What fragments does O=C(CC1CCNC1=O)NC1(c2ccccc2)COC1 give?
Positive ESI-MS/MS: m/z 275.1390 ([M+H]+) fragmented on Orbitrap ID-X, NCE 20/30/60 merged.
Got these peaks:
125.071:100 C6H9N2O+
133.065:45 C9H9O+
105.070:33 C8H9+
275.140:24 C15H19N2O3+
126.055:24 C6H8NO2+
91.054:16 C7H7+
103.054:16 C8H7+
132.081:16 C9H10N+
97.076:15 C5H9N2+
79.054:14 C6H7+
150.091:13 C9H12NO+
98.060:12 C5H8NO+
55.018:11 C3H3O+
55.054:10 C4H7+
115.054:7 C9H7+
95.049:7 C6H7O+
257.129:7 C15H17N2O2+
80.049:6 C5H6N+
108.044:5 C6H6NO+
70.065:5 C4H8N+
